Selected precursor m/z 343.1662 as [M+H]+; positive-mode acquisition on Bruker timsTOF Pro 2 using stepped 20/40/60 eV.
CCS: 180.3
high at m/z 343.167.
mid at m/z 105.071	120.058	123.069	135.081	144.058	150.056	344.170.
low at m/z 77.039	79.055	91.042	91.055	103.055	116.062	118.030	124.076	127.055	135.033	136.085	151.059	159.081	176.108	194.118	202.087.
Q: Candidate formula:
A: C19H22N2O4
Q: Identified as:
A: 1-[4-hydroxy-2-(3-methoxyphenyl)pyrrolidin-1-yl]-2-(5-methoxypyridin-2-yl)ethan-1-one
Q: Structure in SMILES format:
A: COc1ccc(CC(=O)N2CC(O)CC2c2cccc(OC)c2)nc1
